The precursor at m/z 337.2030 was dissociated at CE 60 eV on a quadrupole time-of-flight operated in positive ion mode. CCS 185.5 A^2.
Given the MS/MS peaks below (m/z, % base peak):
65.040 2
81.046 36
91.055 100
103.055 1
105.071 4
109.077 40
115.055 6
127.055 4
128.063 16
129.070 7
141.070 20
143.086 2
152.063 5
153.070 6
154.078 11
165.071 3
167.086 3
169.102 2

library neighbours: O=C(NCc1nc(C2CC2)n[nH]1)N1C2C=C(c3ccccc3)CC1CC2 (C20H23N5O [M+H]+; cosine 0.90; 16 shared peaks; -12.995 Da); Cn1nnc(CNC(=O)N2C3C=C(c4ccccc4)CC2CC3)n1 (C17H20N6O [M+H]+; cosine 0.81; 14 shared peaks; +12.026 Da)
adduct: [M+H]+
neutral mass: 336.1950
formula: C20H24N4O
smiles: CCn1ccc(CNC(=O)N2C3C=C(c4ccccc4)CC2CC3)n1
name: N-[(1-ethyl-1H-pyrazol-3-yl)methyl]-3-phenyl-8-azabicyclo[3.2.1]oct-2-ene-8-carboxamide
